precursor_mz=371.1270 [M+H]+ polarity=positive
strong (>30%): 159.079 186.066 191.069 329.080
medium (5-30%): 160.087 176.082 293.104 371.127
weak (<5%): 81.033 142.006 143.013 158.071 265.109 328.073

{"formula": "C19H19ClN4O2", "fragments": "329.080 C16H14ClN4O2+; 328.073 C16H13ClN4O2+; 293.104 C16H13N4O2+; 186.066 C10H8N3O+; 160.087 C9H10N3+; 159.079 C9H9N3+; 158.071 C9H8N3+", "neutral_losses": "C3H6 (propene) to 329.080", "groups": "amide, benzene ring, pyridine, pyrazole, aryl chloride", "smiles": "CCCOc1ccc(NC(=O)c2cncc(-c3cnn(C)c3)c2)cc1Cl", "instrument": "Orbitrap ID-X", "collision_energy": "NCE 45"}
